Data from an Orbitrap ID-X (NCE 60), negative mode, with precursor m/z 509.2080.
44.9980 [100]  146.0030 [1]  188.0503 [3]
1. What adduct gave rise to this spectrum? [M+HCOO]-
2. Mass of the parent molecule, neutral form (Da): 464.2093
3. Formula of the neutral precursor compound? C22H32N4O5S
4. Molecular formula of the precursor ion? C23H33N4O7S-
5. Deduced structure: COc1ccc(CCNC(=O)C2CCN(S(=O)(=O)c3cn(C(C)C)cn3)CC2)cc1OC
6. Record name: N-[2-(3,4-DIMETHOXYPHENYL)ETHYL]-1-{[1-(PROPAN-2-YL)-1H-IMIDAZOL-4-YL]SULFONYL}PIPERIDINE-4-CARBOXAMIDE
